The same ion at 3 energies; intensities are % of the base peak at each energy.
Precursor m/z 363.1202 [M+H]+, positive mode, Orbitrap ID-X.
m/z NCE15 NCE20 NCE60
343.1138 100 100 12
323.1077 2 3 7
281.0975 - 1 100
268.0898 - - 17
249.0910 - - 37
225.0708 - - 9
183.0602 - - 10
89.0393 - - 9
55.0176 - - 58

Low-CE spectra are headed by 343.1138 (C20H17F2O3+); high-CE spectra are headed by 281.0975 (C18H14FO2+).
1. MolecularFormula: C20H17F3O3
2. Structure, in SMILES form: O=C1CCCC2=C1C(c1ccccc1C(F)(F)F)C1=C(CCCC1=O)O2
